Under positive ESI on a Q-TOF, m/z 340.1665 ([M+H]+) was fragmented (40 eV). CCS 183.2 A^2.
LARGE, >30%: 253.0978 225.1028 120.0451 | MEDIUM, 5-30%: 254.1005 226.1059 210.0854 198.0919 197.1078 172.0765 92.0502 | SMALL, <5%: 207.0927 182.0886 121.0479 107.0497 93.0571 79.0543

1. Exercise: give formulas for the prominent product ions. 253.0978 C15H13N2O2+; 225.1028 C14H13N2O+; 120.0451 C7H6NO+
2. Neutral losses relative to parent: C4H9NO (morpholine) to 253.0978
3. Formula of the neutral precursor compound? C19H21N3O3
4. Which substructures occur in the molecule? amide, benzene ring, pyridine, morpholine
5. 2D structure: Cc1cncc(C(=O)Nc2cc(C(=O)N3CCOCC3)ccc2C)c1
